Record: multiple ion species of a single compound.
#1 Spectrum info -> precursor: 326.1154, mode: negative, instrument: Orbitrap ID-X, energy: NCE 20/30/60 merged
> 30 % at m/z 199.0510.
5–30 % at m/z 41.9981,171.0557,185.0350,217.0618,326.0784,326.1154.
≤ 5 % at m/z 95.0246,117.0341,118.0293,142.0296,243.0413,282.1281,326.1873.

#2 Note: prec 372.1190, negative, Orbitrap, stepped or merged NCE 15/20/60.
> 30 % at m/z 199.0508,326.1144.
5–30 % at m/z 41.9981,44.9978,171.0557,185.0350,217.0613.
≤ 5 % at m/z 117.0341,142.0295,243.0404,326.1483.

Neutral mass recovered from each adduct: 327.1227 from 326.1154 as [M-H]-; 327.1208 from 372.1190 as [M+HCOO]-.
formula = C17H17N3O4
fragments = from the [M-H]- precursor, 199.0510 C11H7N2O2-; 185.0350 C10H5N2O2-; 171.0557 C10H7N2O-; 41.9981 CNO-
smiles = O=C(Cn1cnc2c(oc3ccccc32)c1=O)NC1CCOCC1
